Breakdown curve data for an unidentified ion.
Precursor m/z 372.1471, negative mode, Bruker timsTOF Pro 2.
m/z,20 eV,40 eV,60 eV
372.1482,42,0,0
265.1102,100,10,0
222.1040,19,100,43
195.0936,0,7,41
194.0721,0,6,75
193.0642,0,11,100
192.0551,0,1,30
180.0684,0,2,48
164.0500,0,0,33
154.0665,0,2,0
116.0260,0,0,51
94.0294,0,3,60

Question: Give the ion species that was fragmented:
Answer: [M-H]-
Question: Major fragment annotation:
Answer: 265.1102 C15H13N4O-, 222.1040 C14H12N3-, 194.0721 C12H8N3-, 192.0551 C12H6N3-, 94.0294 C5H4NO-
Question: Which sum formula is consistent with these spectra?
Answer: C21H19N5O2
Question: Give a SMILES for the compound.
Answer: CCn1ncc2c(C(=O)NCc3ccc(O)nc3)cc(-c3ccccc3)nc21
